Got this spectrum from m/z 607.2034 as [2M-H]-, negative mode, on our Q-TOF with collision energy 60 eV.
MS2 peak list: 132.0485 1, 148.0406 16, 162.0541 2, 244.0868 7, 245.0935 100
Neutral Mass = 304.1059
Formula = C15H16N2O5
Rdbe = 9
Groups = carboxylic acid, amide, benzene ring
Smiles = Cc1nc(C)c(C(=O)Nc2ccc(OCC(=O)O)cc2C)o1
